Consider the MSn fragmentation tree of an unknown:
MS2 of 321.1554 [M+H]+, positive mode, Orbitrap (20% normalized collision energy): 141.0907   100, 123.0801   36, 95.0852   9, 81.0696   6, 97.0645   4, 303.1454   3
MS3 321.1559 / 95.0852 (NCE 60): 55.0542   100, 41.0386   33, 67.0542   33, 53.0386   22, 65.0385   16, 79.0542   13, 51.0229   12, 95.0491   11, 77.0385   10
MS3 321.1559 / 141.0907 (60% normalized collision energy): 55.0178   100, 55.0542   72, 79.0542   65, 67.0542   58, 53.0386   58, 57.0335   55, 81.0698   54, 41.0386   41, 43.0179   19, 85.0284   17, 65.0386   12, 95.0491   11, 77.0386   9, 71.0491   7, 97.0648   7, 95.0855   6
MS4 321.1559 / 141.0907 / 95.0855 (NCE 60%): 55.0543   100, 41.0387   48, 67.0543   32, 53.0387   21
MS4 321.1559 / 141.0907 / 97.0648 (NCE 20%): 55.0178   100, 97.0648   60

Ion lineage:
C15H21N4O4+, minus C8H10N4O4 gives C7H11+
C15H21N4O4+, minus C7H8N4O2 gives C8H13O2+, minus CH2O2 gives C7H11+
C15H21N4O4+, minus C7H8N4O2 gives C8H13O2+, minus C2H4O gives C6H9O+
From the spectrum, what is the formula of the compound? C15H20N4O4
Structure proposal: Cn1ncc2c(=O)[nH]c(COC(=O)CCC3CCCCO3)nc21
